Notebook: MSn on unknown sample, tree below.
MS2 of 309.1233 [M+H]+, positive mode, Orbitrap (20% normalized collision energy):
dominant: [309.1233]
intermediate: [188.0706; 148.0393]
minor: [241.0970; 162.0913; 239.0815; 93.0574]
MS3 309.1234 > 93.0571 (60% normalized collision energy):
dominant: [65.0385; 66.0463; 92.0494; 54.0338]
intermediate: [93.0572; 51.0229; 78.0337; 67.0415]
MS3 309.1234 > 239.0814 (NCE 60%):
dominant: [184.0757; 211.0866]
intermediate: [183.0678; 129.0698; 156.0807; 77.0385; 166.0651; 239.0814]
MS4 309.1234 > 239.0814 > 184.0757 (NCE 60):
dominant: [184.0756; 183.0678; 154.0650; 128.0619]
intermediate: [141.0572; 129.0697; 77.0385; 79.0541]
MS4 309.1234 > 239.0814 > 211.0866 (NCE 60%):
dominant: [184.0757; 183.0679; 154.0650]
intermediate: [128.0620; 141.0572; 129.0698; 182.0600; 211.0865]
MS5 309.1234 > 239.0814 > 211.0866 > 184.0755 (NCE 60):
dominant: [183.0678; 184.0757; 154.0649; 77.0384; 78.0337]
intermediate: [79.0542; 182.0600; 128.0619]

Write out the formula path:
C18H17N2O3+ -(C12H10NO3)-> C6H7N+
C18H17N2O3+ -(C4H6O)-> C14H11N2O2+ -(C2HNO)-> C12H10NO+
C18H17N2O3+ -(C4H6O)-> C14H11N2O2+ -(CO)-> C13H11N2O+ -(CHN)-> C12H10NO+
1. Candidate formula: C18H16N2O3
2. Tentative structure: Cc1ccc2c(c1)NC(=O)c1cc(NC(=O)C3CC3)ccc1O2
